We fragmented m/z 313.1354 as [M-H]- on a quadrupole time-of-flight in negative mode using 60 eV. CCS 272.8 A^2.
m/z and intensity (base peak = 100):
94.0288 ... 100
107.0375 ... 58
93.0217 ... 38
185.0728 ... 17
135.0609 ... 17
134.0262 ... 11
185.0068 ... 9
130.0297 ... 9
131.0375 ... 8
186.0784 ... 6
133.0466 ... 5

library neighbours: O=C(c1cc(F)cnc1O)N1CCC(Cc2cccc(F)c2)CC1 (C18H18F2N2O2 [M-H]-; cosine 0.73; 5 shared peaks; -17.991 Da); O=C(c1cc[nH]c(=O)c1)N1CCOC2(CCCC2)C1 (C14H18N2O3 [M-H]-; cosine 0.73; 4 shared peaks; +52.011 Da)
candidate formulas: C10H23FN4O4S (+0.9 ppm), C18H19FN2O2 (-1.2 ppm), C21H18N2O (+2.4 ppm), C12H25Cl2FN4 (-4.3 ppm), C17H24ClFO2 (-7.0 ppm); 40 CHNOPSFCl formulas within 10 ppm
formula: C18H19FN2O2
smiles: O=C(c1ccc[nH]c1=O)N1CCC(Cc2ccc(F)cc2)CC1
